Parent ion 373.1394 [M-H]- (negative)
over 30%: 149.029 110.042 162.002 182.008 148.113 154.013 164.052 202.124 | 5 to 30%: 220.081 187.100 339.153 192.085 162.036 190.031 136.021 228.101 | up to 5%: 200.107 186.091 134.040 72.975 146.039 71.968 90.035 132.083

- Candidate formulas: C20H23FN2O2S (+0.7 ppm), C17H24F2N2O3S (-2.4 ppm), C12H19F5N6O2 (-6.1 ppm), C15H29F2O4PS (-6.8 ppm), C11H27ClN6O4S (-9.7 ppm); 103 CHNOPSFCl formulas within 10 ppm
- Molecular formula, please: C20H23FN2O2S
- SMILES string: c1cc(F)ccc1NC(=O)CSCC(=O)Nc1ccc(C(C)(C)C)cc1
- Instrument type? Bruker timsTOF Pro 2
- Energy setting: 40 eV
- Collision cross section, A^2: 197.1
